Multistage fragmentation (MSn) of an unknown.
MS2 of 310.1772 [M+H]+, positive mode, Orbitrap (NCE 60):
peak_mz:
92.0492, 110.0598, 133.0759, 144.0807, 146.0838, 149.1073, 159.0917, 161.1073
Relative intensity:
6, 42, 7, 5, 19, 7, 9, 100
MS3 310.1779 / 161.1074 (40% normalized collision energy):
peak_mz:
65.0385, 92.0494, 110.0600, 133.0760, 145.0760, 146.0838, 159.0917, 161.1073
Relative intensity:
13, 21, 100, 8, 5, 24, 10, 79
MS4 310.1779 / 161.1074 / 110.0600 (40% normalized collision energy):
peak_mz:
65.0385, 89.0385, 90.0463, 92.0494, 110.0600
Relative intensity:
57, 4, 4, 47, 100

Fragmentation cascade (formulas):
C16H20N7+, minus C6H7N5 gives C10H13N2+
- Which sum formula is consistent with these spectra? C16H19N7
- Molecular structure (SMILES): N1(c2ncccc2CNc2ncnc3c2ncn3C)CCCC1
- Compound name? 9-methyl-N-{[2-(pyrrolidin-1-yl)pyridin-3-yl]methyl}-9H-purin-6-amine
